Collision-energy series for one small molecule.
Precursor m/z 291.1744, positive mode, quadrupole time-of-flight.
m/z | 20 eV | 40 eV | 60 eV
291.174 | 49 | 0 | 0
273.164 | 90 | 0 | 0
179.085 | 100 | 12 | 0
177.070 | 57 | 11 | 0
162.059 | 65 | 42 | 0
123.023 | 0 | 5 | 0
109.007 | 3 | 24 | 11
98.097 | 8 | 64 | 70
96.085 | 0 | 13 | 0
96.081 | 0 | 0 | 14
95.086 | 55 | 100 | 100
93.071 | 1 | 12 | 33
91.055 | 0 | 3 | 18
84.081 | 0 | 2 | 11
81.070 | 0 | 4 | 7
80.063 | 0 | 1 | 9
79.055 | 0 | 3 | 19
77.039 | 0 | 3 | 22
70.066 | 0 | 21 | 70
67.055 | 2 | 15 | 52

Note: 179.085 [C6H15N2O2S+] is the top peak at low CE, replaced by 95.086 [C7H11+] once the energy is high.
Adduct	[M+H]+
Formula	C13H26N2O3S
Smiles	CC1(CO)CCCC1NS(=O)(=O)N1CCCCCC1
